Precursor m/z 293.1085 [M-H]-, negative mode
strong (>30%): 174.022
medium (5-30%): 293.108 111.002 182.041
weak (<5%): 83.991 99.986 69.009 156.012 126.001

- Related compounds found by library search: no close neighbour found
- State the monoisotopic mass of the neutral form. 294.1150
- Which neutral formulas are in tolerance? C13H15F5N2 (+0.8 ppm), C13H18N4O2S (+2.5 ppm), C11H20FN2O4P (+4.4 ppm), C12H22O6S (+7.0 ppm), C14H19N2O3P (+8.3 ppm); 32 CHNOPSFCl formulas within 10 ppm
- Formula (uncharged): C13H18N4O2S
- Major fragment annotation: 174.022 C4H6N4O2S-
- Output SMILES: Cn1nnnc1C(C)S(=O)(=O)Cc1ccc(C)c(C)c1
- MS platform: Bruker timsTOF Pro 2
- Collision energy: 20/40/60 eV combined
- CCS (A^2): 162.2
